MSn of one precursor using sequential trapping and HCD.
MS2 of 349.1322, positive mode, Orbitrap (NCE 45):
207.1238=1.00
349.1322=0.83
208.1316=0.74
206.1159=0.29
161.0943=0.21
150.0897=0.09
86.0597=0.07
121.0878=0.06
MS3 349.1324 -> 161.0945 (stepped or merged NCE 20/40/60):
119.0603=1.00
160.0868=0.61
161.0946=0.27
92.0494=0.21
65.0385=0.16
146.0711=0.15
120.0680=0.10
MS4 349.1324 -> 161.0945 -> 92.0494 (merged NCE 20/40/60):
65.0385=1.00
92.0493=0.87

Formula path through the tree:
C16H21N4O3S+ -(C7H10NO3S)-> C9H11N3+ -(C3H5N2)-> C6H6N+
{"adduct": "[M+H]+", "formula": "C16H20N4O3S", "smiles": "Cc1cc(N2CCOCC2)nc(CNS(=O)(=O)c2ccccc2)n1"}
